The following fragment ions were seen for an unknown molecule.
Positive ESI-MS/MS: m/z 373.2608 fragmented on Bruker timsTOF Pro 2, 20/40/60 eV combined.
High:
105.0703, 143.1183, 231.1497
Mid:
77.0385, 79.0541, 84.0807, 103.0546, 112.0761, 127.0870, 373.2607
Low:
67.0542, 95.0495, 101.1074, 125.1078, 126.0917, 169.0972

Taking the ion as [M+H]+, the neutral mass is 373.2608 - 1.0073 = 372.2535 Da.
10 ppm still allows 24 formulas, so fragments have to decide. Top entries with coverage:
C21H32N4O2 +2.7 ppm, 100%
C16H33ClN8 +5.0 ppm, 72%
C14H29FN10O +6.8 ppm, 73%
Consensus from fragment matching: C21H32N4O2 (+2.7 ppm error, RDBE 8).
Main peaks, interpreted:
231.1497 C14H19N2O+, loss of C7H14N2O
143.1183 C7H15N2O+, loss of C14H18N2O
127.0870 C6H11N2O+, loss of C15H22N2O
112.0761 C6H10NO+, loss of C15H23N3O
105.0703 C8H9+, loss of C13H24N4O2
84.0807 C5H10N+, loss of C16H23N3O2; tetrahydropyridinium (piperidine type)
79.0541 C6H7+, loss of C15H26N4O2
Explained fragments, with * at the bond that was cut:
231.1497 *C(=O)NC1CCN(C(C)c2ccccc2)CC1
143.1183 *NC1CCCC1C(=O)NC
105.0703 *C(C)c1ccccc1
79.0541 *c1ccccc1
Confirmed: CNC(=O)C1CCCC1NC(=O)NC1CCN(C(C)c2ccccc2)CC1 (C21H32N4O2).
